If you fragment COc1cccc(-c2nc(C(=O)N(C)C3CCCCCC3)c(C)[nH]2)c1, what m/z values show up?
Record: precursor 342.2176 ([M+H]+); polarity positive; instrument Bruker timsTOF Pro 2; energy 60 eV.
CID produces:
<peakList>
<p productMz="77.0393" int="3"/>
<p productMz="107.0497" int="3"/>
<p productMz="117.0578" int="7"/>
<p productMz="118.0419" int="2"/>
<p productMz="119.0494" int="8"/>
<p productMz="133.0656" int="16"/>
<p productMz="134.0611" int="28"/>
<p productMz="143.0611" int="3"/>
<p productMz="144.0690" int="16"/>
<p productMz="145.0526" int="6"/>
<p productMz="146.0608" int="22"/>
<p productMz="157.0398" int="2"/>
<p productMz="160.0763" int="100"/>
<p productMz="172.0643" int="30"/>
<p productMz="174.0561" int="32"/>
<p productMz="187.0873" int="8"/>
<p productMz="200.0589" int="42"/>
<p productMz="215.0825" int="81"/>
</peakList>
